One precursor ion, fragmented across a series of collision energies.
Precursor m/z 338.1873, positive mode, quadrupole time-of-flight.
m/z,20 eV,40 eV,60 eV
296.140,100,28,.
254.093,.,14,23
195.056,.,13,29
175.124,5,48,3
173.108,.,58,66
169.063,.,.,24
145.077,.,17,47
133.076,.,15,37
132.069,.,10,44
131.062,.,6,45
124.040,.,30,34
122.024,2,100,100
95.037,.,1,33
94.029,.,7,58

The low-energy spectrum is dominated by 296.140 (C17H18N3O2+), the high-energy spectrum by 122.024 (C6H4NO2+).
adduct	[M+H]+
fragments	296.140 C17H18N3O2+, 254.093 C14H12N3O2+, 195.056 C12H7N2O+, 175.124 C11H15N2+, 173.108 C11H13N2+, 145.077 C9H9N2+, 133.076 C8H9N2+, 132.069 C8H8N2+
formula	C20H23N3O2
smiles	CC(C)Oc1ccc(C(=O)N2CCN(C3CC3)c3ccccc32)cn1
